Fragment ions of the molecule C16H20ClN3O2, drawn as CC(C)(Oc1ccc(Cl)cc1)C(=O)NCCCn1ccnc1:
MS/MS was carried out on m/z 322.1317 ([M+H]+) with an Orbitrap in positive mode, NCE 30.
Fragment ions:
strong (>30%): 254.0941 127.0990
medium (5-30%): 195.1365 126.0912
weak (<5%): 322.1314 98.0599
